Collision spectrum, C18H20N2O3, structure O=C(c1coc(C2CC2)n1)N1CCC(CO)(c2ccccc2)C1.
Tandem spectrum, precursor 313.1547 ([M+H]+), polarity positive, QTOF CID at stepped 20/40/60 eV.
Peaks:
313.156 100
136.040 98
295.145 15
143.086 15
91.055 13
165.066 13
80.050 12
108.045 9
128.063 7
153.066 7
160.112 5
154.050 4
78.034 3
159.104 2
